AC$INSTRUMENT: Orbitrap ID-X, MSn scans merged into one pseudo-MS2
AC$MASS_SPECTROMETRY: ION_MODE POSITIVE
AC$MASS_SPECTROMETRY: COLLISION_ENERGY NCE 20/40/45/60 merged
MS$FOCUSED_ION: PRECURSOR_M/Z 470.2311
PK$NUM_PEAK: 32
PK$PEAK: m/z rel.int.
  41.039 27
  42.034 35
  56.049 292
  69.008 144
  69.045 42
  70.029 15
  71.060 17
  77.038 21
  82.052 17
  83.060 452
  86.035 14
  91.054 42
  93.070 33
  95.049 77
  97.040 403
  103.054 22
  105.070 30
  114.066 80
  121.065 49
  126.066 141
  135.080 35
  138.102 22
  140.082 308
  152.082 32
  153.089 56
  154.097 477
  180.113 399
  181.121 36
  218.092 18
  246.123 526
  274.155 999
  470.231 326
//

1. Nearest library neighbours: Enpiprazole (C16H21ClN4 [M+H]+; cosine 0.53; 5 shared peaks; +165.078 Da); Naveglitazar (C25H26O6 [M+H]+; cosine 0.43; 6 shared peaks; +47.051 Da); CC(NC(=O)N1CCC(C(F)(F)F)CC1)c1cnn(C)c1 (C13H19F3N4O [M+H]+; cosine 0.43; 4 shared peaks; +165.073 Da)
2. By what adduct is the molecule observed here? [M+H]+
3. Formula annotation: C25H32ClN5O2
4. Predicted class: Organoheterocyclic compounds > Diazinanes > Piperazines
5. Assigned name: nefazodone
6. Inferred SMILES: CCc1nn(CCCN2CCN(c3cccc(Cl)c3)CC2)c(=O)n1CCOc1ccccc1
